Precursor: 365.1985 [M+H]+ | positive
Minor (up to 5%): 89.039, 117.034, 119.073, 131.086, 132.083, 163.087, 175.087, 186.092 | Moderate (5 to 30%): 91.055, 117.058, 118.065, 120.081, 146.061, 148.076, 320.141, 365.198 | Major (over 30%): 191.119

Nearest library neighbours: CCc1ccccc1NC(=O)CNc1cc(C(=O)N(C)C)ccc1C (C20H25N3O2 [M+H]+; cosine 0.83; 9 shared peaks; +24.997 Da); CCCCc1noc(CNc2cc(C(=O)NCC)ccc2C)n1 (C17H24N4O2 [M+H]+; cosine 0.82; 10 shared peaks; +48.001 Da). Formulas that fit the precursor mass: C13H28F4N4OS (-2.1 ppm), C21H24N4O2 (+3.6 ppm), C15H29ClN4O4 (+9.6 ppm); 45 CHNOPSFCl formulas within 10 ppm. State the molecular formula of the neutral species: C21H24N4O2. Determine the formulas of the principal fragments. 191.119 C11H15N2O+, 148.076 C9H10NO+, 146.061 C9H8NO+, 120.081 C8H10N+, 91.055 C7H7+. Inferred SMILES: CCNC(=O)c1ccc(NCc2nc(-c3ccc(CC)cc3)no2)c(C)c1. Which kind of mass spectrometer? Bruker timsTOF Pro 2. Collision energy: stepped 20/40/60 eV. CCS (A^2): 205.1.
